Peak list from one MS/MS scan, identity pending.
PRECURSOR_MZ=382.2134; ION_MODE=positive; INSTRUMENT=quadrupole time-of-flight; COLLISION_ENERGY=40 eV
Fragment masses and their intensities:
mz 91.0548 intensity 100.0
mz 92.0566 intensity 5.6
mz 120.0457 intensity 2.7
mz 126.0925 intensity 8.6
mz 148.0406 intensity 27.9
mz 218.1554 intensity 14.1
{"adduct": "[M+H]+", "precursor_ion": "C22H28N3O3+", "formula": "C22H27N3O3", "smiles": "CCC(NC(=O)c1cccc(C(N)=O)c1)C1CN(Cc2ccccc2)CCO1"}
